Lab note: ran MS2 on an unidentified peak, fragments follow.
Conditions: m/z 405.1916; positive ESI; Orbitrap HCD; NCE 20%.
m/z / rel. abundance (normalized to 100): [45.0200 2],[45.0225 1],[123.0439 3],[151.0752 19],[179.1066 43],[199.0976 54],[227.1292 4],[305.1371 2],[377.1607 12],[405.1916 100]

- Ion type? [M+H]+
- Chemical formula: C23H24N4O3
- Compound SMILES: CCOc1ccc(Cc2nc(-c3cccc(-c4ccnn4C)c3)no2)cc1OCC
- Assigned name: 5-[(3,4-DIETHOXYPHENYL)METHYL]-3-[3-(1-METHYL-1H-PYRAZOL-5-YL)PHENYL]-1,2,4-OXADIAZOLE
